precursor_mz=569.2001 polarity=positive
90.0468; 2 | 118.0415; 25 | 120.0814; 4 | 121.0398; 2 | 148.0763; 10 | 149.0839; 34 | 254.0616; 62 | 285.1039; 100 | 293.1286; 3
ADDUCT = [2M+H]+
FORMULA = C16H13FN2O2
PRECURSOR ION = C32H27F2N4O4+
FRAGMENTS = 285.1039 C16H14FN2O2+; 254.0616 C15H9FNO2+
NAME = 4-[(2-cyano-3-fluorophenoxy)methyl]-N-methylbenzamide
SMILES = CNC(=O)c1ccc(COc2cccc(F)c2C#N)cc1
INSTRUMENT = Bruker timsTOF Pro 2
COLLISION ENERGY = 20/40/60 eV combined
CCS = 225.8
